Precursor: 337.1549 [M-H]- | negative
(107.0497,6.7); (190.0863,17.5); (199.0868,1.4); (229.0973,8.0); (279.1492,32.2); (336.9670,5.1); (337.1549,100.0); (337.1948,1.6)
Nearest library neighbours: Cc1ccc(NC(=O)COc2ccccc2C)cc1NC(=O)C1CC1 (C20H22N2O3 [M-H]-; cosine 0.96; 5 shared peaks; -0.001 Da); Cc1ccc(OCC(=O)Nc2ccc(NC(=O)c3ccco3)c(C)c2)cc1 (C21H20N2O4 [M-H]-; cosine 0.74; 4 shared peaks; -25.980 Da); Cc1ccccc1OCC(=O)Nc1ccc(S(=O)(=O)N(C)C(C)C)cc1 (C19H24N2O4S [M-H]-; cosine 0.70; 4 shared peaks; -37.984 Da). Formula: C20H22N2O3. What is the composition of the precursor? C20H21N2O3-. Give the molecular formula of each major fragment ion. 279.1492 C18H19N2O-, 229.0973 C13H13N2O2-, 107.0497 C7H7O-. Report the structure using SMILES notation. c1cc(NC(=O)COc2cccc(C)c2)c(C)c(NC(=O)C2CC2)c1. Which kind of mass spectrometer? Orbitrap ID-X. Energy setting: NCE 20%.
